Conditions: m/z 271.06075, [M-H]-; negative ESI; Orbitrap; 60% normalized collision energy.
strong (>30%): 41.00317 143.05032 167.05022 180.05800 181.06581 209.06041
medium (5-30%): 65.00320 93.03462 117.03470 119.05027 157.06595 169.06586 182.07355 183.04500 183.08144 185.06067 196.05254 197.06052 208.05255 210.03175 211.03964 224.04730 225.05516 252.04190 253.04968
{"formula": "C15H12O5", "groups": "lactone; phenol; benzene ring", "smiles": "O=C1OC(c2ccc(O)cc2)Cc2cc(O)cc(O)c21", "name": "(3R)-6,8-dihydroxy-3-(4-hydroxyphenyl)-3,4-dihydroisochromen-1-one"}
